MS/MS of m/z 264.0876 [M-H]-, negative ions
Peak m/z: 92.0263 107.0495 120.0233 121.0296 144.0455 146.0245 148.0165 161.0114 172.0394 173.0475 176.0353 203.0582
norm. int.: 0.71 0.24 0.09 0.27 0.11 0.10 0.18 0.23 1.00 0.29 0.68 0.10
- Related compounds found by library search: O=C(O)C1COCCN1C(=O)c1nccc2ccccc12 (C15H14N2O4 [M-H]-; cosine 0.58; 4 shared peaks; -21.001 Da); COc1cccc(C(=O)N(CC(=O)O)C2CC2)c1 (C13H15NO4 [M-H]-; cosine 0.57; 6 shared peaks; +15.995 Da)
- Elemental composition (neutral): C13H15NO5
- Elemental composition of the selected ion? C13H14NO5-
- Any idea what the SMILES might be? COc1ccc(C(=O)NC2(C(=O)O)CC2)c(OC)c1
- Instrument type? Bruker timsTOF Pro 2
- Which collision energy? 40 eV
- Collision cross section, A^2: 176.7
